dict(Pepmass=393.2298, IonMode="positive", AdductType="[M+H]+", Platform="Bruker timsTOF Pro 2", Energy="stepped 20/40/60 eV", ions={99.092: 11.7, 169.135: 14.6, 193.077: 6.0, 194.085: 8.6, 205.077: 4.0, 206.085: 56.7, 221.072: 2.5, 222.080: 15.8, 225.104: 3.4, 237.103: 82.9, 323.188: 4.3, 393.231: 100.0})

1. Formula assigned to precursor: C23H29N4O2+
2. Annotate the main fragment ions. 323.188 C19H23N4O+; 237.103 C15H13N2O+; 222.080 C14H10N2O+; 206.085 C14H10N2+; 194.085 C13H10N2+; 193.077 C13H9N2+; 169.135 C9H17N2O+; 99.092 C5H11N2+
3. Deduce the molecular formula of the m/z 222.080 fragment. C14H10N2O+
4. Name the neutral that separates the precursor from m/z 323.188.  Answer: C4H6O
5. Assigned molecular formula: C23H28N4O2
6. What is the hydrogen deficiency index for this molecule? 12
7. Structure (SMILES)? COc1ccc(-n2c(CN3CCN(C(=O)C(C)C)CC3)nc3ccccc32)cc1
